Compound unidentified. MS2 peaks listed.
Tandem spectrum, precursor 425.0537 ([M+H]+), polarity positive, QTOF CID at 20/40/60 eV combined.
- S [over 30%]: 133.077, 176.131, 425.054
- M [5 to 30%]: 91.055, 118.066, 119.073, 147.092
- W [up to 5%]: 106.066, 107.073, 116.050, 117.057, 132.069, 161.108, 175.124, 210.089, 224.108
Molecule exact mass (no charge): 424.0456
The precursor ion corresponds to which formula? C18H22BrN2O3S+
Any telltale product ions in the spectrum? 91.055 = benzyl/tropylium
State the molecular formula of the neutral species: C18H21BrN2O3S
Which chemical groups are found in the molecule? methoxy; tertiary amine; aniline nitrogen; sulfonamide; benzene ring; aryl bromide
Candidate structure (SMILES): CCCN1Cc2cccc(NS(=O)(=O)c3cc(Br)cc(OC)c3)c2C1
